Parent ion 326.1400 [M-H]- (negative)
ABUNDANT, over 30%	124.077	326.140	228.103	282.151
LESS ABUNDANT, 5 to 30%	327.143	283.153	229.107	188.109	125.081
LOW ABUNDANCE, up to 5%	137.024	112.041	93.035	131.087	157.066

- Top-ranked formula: C19H21NO4
- Which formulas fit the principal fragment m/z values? 282.151 C18H20NO2-, 228.103 C14H14NO2-, 188.109 C12H14NO-, 137.024 C7H5O3-, 124.077 C7H10NO-
- Canonical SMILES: c12ccc(CC(=O)N(C)Cc3cc(C(=O)O)c(C)o3)cc1CCC2
- MS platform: Bruker timsTOF Pro 2
- Collision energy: 20 eV
- CCS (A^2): 178.7
